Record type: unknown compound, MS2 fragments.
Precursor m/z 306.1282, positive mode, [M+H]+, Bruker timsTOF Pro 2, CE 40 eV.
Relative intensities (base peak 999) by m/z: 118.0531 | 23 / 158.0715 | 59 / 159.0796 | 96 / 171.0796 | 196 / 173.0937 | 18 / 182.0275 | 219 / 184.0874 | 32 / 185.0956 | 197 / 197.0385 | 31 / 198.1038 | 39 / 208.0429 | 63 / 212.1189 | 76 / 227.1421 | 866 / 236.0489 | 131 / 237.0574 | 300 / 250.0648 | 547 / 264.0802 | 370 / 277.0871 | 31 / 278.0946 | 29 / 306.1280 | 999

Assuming [M+H]+, subtracting the adduct gives 306.1282 - 1.0073 = 305.1209 Da for the neutral.
10 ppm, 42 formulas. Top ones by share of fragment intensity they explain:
C13H13F2N7 +2.9 ppm, 63%
C15H19N3O2S +3.7 ppm, 99%
C12H17F2N3O4 +7.2 ppm, 65%
Top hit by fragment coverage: C15H19N3O2S [+3.7 ppm, RDBE 8]
Working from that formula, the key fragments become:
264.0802 C12H14N3O2S+, loss of C3H6
250.0648 C11H12N3O2S+, loss of C4H8
237.0574 C10H11N3O2S+, loss of C5H9
236.0489 C10H10N3O2S+, loss of C5H10
227.1421 C14H17N3+, loss of CH3O2S
212.1189 C13H14N3+, loss of C2H6O2S
158.0715 C9H8N3+, loss of C6H12O2S
Give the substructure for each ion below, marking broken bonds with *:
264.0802 *CCc1nnc(-c2cccc(S(C)(=O)=O)c2)n1C*
227.1421 *c1cccc(-c2nnc3n2CC(C)(C)CC3)c1
Hit: 3-(3-methanesulfonylphenyl)-6,6-dimethyl-5H,6H,7H,8H-[1,2,4]triazolo[4,3-a]pyridine, C15H19N3O2S, CS(=O)(=O)c1cccc(-c2nnc3n2CC(C)(C)CC3)c1
